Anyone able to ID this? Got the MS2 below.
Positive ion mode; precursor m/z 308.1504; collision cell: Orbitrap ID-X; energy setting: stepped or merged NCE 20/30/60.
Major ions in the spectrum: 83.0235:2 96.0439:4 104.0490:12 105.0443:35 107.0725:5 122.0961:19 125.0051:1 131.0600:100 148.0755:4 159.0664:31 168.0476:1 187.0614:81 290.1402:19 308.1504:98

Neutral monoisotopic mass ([M+H]+): 308.1504 - 1.0073 = 307.1431 Da
A 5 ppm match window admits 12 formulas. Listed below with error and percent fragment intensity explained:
C13H22FNO6 0.0 ppm, 41%
C17H17N5O -0.6 ppm, 99%
C14H18FN5O2 -4.3 ppm, 99%
Tied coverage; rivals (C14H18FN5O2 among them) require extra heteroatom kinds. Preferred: C17H17N5O, -0.6 ppm, RDBE 12.
Candidate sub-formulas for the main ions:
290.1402 C17H16N5+, loss of water (H2O)
187.0614 C9H7N4O+, loss of C8H11N
159.0664 C8H7N4+, loss of C9H11NO
148.0755 C9H10NO+, loss of C8H8N4
122.0961 C8H12N+, loss of C9H6N4O
107.0725 C7H9N+, loss of C10H9N4O
104.0490 C7H6N+, loss of C10H12N4O
Which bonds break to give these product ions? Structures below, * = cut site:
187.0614 *C(=O)Cc1nc(-c2ccccn2)n[nH]1
159.0664 *Cc1nc(-c2ccccn2)n[nH]1
148.0755 *C(=O)Nc1cc(C)cc(C)c1
122.0961 *Nc1cc(C)cc(C)c1
Compound: N~1~-(3,5-DIMETHYLPHENYL)-2-[3-(2-PYRIDYL)-1H-1,2,4-TRIAZOL-5-YL]ACETAMIDE. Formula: C17H17N5O. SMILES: Cc1cc(C)cc(NC(=O)Cc2nc(-c3ccccn3)n[nH]2)c1.
